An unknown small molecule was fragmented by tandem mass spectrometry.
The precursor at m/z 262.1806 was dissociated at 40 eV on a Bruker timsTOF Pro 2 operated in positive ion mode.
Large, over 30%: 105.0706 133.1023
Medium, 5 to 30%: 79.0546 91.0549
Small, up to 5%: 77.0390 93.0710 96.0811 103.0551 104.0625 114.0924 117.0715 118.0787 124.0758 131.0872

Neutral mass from [M+H]+: 262.1806 - 1.0073 = 261.1733 Da.
Candidates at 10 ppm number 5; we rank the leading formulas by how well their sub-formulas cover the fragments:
C16H23NO2 +1.7 ppm, 98%
C9H20FN7O +7.6 ppm, 55%
C9H23N7S -0.9 ppm, 6%
C13H24FNO3 -2.7 ppm, 4%
The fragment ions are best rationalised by C16H23NO2 (delta +1.7 ppm, RDBE 6).
Candidate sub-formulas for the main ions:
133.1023 C10H13+, loss of C6H11NO2
105.0706 C8H9+, loss of C8H15NO2
91.0549 C7H7+, loss of C9H17NO2; benzyl/tropylium
79.0546 C6H7+, loss of C10H17NO2
77.0390 C6H5+, loss of C10H19NO2; phenyl
Substructures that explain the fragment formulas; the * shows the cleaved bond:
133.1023 *Cc1cccc(CCC)c1
79.0546 *c1cccc(*)c1
77.0390 *c1cccc(*)c1
The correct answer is 2-{1-[(3-propylphenyl)methyl]azetidin-3-yl}propanoic acid, C16H23NO2, SMILES CCCc1cccc(CN2CC(C(C)C(=O)O)C2)c1.
